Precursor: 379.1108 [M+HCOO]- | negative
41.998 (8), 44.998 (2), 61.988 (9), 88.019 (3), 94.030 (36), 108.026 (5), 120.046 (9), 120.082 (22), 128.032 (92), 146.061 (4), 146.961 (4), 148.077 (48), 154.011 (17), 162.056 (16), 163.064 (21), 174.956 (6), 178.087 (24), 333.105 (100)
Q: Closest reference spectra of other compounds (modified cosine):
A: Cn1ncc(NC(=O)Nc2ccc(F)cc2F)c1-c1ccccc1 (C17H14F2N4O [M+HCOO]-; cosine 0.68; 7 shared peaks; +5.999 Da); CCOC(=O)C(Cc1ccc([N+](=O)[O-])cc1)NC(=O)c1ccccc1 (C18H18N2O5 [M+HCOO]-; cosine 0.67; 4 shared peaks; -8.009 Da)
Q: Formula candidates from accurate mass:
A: C17H16F2N2O3 (-0.9 ppm), C13H23N2O4PS (+2.9 ppm), C12H16F6N2O2 (+3.0 ppm), C12H19FN4O4S (+4.5 ppm); 39 CHNOPSFCl formulas within 5 ppm
Q: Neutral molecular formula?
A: C17H16F2N2O3
Q: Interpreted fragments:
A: 333.105 C17H15F2N2O3-, 178.087 C10H12NO2-, 148.077 C9H10NO-, 128.032 C6H4F2N-, 94.030 C5H4NO-
Q: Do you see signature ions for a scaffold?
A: 41.998 = cyanate
Q: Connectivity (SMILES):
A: COc1cc(=O)n2c(c1C(=O)Nc1cc(F)cc(F)c1)CCCC2
Q: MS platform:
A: Orbitrap ID-X, MSn scans merged into one pseudo-MS2
Q: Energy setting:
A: merged NCE 15/20/40/60
